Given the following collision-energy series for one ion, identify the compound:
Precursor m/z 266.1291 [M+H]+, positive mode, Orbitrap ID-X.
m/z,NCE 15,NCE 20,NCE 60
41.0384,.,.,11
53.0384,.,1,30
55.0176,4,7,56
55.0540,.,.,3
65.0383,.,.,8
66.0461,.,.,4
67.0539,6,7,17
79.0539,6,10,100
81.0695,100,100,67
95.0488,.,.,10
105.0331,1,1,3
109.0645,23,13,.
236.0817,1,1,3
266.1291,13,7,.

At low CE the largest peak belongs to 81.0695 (C6H9+); by high CE, 79.0539 (C6H7+) is largest.
{"fragments": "81.0695 C6H9+, 79.0539 C6H7+, 67.0539 C5H7+, 53.0384 C4H5+, 41.0384 C3H5+", "formula": "C16H15N3O", "smiles": "c1cc(-c2noc(C3CC3C3CC3)n2)c2cc[nH]c2c1"}
